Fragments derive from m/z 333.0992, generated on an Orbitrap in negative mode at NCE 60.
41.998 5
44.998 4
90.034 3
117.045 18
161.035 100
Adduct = [M-H]-
Candidate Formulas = C18H14N4O3 (-0.3 ppm), C12H21F3O5S (+0.9 ppm), C15H18ClF3N2O (+1.5 ppm); 40 CHNOPSFCl formulas within 5 ppm
Formula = C18H14N4O3
Fragments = 161.035 C8H5N2O2-, 117.045 C7H5N2-, 41.998 CNO-
Groups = imide, nitrile, urea, benzene ring
Smiles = c12ccc(NC(=O)NC(C)c3ccc(C#N)cc3)cc1C(=O)NC2=O
